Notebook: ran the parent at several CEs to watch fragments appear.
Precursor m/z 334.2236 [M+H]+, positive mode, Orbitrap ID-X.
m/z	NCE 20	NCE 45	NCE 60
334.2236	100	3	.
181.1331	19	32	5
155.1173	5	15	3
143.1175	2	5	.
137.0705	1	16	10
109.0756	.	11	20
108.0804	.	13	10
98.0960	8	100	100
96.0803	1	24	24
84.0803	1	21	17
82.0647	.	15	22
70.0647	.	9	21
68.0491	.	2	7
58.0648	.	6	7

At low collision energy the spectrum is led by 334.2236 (C17H28N5O2+); at high energy, 98.0960 (C6H12N+) takes over.
{"fragments": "181.1331 C10H17N2O+; 155.1173 C8H15N2O+; 137.0705 C7H9N2O+; 109.0756 C6H9N2+; 108.0804 C7H10N+; 98.0960 C6H12N+; 96.0803 C6H10N+; 84.0803 C5H10N+", "formula": "C17H27N5O2", "smiles": "CCN1CCCC(N2CC(NC(=O)Cc3cc(C)nn3C)C2)C1=O"}
